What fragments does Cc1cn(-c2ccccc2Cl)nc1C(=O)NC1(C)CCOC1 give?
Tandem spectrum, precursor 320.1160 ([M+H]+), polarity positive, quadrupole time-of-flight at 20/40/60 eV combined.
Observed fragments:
85.065 , 3 = C5H9O+
111.000 , 5 = C6H4Cl+
138.011 , 5
155.061 , 19
218.049 , 12 = C11H9ClN3+
219.033 , 100 = C11H8ClN2O+
236.059 , 13 = C11H11ClN3O+
237.054 , 2
320.117 , 45 = C16H19ClN3O2+
